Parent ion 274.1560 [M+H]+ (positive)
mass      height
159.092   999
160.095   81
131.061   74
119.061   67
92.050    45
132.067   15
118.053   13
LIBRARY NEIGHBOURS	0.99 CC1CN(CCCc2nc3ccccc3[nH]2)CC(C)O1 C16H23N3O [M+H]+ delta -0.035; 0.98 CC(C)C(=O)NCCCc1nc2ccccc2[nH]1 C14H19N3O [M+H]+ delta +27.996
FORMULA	C15H19N3O2
FRAGMENTS	159.092 C10H11N2+; 131.061 C8H7N2+; 119.061 C7H7N2+; 92.050 C6H6N+
SMILES	CCC(NC(=O)C1CCOC1)c1nc2ccccc2[nH]1
INSTRUMENT	Bruker timsTOF Pro 2
COLLISION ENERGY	40 eV
CCS	163.6
